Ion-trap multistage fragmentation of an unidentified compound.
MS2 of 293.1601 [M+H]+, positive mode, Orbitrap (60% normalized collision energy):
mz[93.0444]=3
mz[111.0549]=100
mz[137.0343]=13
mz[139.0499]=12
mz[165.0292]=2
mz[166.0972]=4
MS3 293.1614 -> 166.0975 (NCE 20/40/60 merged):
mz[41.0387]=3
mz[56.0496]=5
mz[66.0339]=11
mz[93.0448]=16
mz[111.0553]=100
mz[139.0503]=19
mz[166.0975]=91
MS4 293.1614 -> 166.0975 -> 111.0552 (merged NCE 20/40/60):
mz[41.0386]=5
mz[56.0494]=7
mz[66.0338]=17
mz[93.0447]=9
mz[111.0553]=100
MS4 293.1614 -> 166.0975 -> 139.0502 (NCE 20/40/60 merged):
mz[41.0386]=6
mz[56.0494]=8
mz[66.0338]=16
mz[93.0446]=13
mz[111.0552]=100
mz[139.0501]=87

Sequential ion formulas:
C14H21N4O3+ -(C6H9NO2)-> C8H12N3O+ -(C3H5N)-> C5H7N2O+
Q: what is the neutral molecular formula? C14H20N4O3. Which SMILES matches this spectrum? O1CCC(C)(NC(=O)Nc2ccnc(C(=O)N(C)C)c2)C1.
